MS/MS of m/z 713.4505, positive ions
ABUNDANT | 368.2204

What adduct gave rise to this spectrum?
[2M+Na]+
Neutral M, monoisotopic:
345.2304
Anyone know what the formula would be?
C21H31NO3
Assign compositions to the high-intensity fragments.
368.2204 C21H31NNaO3+
Rings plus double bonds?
7
Which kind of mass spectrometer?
Bruker timsTOF Pro 2
Which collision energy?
40 eV
Collision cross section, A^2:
283.7
